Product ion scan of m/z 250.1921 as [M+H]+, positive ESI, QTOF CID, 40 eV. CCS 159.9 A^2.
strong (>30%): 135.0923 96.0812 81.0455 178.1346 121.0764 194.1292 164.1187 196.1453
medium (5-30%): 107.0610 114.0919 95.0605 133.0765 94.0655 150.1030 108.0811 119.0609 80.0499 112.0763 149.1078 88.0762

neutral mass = 249.1841
fragments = 196.1453 C10H18N3O+; 194.1292 C10H16N3O+; 178.1346 C10H16N3+; 164.1187 C9H14N3+; 135.0923 C8H11N2+; 121.0764 C7H9N2+; 96.0812 C6H10N+; 81.0455 C4H5N2+
formula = C14H23N3O
groups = tertiary amine, piperidine, pyrazole
smiles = C(CN1CCCC(c2ccn[nH]2)C1)OCC1CC1
